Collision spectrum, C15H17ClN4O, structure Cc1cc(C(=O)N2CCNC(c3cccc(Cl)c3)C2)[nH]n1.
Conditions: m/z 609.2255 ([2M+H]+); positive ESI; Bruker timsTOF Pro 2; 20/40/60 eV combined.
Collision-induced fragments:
5 to 30%: 108.0561 [C5H6N3+], 109.0403 [C5H5N2O+]
over 30%: 152.0825 [C7H10N3O+]
Collision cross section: 244.1
